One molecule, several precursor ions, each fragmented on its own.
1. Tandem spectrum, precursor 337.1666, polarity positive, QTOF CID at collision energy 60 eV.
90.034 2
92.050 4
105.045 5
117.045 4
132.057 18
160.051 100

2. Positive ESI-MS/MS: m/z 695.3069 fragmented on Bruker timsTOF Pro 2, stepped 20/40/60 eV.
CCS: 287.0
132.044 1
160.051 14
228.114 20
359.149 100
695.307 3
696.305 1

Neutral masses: 336.1593 from 337.1666 as [M+H]+; 336.1588 from 695.3069 as [2M+Na]+.
What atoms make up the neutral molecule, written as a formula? C19H20N4O2. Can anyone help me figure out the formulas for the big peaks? from the [M+H]+ precursor, 160.051 C8H6N3O+; 132.057 C7H6N3+; 117.045 C7H5N2+; 105.045 C6H5N2+; 92.050 C6H6N+. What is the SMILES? O=C(Nc1nc2ccccc2n1C1CCCC1)c1cc(C2CC2)on1. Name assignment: N-(1-cyclopentyl-1H-1,3-benzodiazol-2-yl)-5-cyclopropyl-1,2-oxazole-3-carboxamide.
